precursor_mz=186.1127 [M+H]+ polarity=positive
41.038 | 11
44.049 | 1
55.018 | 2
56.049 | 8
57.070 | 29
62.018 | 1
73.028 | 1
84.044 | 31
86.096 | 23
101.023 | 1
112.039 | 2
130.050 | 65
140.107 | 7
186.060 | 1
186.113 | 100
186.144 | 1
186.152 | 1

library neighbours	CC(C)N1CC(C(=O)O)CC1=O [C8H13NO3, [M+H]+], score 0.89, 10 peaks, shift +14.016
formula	C9H15NO3
fragments	130.050 C5H8NO3+, 84.044 C4H6NO+, 57.070 C4H9+
rdbe	3
smiles	CC(C)CN1CC(C(=O)O)CC1=O
instrument	Orbitrap ID-X
collision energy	stepped or merged NCE 20/30/60
